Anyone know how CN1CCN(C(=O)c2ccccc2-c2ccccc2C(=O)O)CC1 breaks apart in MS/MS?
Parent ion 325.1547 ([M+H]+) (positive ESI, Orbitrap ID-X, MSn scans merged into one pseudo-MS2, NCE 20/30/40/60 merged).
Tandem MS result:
mz: [42.0338, 98.0150, 98.0837, 99.0915, 126.0463, 127.0865, 145.0647, 151.0541, 152.0619, 153.0697, 155.0602, 169.0648, 181.0647, 225.0547, 307.1442, 325.1539]
intensity: [5, 4, 5, 4, 4, 19, 5, 5, 93, 60, 6, 5, 100, 5, 52, 6]
